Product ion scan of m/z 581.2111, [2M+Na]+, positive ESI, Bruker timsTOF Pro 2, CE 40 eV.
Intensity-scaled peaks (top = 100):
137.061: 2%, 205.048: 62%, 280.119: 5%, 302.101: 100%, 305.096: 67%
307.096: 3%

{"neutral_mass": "279.1107", "formula": "C14H17NO5", "fragments": "302.101 C14H17NNaO5+", "groups": "carboxylic acid, amide, methoxy, benzene ring", "smiles": "COc1ccccc1OCC(=O)N(CC(=O)O)C1CC1"}
